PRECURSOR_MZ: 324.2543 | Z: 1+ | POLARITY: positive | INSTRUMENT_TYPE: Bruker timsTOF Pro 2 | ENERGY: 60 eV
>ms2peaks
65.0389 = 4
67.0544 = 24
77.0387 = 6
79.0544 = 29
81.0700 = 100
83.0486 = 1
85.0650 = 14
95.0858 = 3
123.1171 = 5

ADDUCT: [M+H]+
NEUTRAL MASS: 323.2460
PRECURSOR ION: C19H34NO3+
FORMULA: C19H33NO3
GROUPS: amide
NAME: N-(1-{bicyclo[2.2.1]heptan-2-yl}ethyl)-3-methyl-2-[(oxolan-2-yl)methoxy]butanamide
SMILES: CC(C)C(OCC1CCCO1)C(=O)NC(C)C1CC2CCC1C2
